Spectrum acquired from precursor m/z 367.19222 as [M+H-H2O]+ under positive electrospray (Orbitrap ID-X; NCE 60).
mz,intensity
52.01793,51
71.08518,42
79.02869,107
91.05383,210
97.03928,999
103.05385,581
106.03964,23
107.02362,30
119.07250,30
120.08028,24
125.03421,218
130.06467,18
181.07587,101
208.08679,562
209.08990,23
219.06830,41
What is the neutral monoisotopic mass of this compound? 384.1969. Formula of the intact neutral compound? C19H25BN4O4. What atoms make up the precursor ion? C19H24BN4O3+. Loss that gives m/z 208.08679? C6H14BNO3. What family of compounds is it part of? Amino acids, peptides, and analogues. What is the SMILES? c1cccc(CC(NC(=O)c2cnccn2)C(=O)NC(CC(C)C)B(O)O)c1. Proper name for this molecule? Bortezomib.
